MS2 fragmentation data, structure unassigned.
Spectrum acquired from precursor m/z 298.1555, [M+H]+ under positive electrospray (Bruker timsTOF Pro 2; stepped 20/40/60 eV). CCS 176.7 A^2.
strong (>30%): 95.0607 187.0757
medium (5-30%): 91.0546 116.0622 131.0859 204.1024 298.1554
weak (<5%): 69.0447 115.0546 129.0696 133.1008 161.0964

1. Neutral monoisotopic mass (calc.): 297.1477
2. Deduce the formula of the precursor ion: C17H20N3O2+
3. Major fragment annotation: 204.1024 C12H14NO2+; 187.0757 C12H11O2+; 95.0607 C5H7N2+
4. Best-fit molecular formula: C17H19N3O2
5. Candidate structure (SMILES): Cc1ccc(C)c2c(C)c(C(=O)NC(C)c3ncc[nH]3)oc12
